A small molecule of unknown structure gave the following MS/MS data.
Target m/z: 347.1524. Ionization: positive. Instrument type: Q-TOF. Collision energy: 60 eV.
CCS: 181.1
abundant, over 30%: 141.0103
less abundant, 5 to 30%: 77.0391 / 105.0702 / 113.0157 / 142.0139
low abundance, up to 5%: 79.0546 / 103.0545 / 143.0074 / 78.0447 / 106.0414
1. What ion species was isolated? [M+H]+
2. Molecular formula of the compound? C19H23ClN2O2
3. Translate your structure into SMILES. CC(c1ccccc1)N(C)C(=O)CN(C)Cc1cc(O)ccc1Cl
